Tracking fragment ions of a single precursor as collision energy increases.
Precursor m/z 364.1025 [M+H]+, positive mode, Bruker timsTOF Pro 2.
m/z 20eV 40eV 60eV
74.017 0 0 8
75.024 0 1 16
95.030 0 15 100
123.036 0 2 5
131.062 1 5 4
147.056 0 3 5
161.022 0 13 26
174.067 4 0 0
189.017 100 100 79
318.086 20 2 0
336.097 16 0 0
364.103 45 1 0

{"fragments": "189.017 C8H4F3O2+; 161.022 C7H4F3O+", "formula": "C16H12F3N5O2", "smiles": "FC(F)(F)Oc1ccc(C(=O)Nc2cc(-n3cnnn3)ccc2C)cc1"}
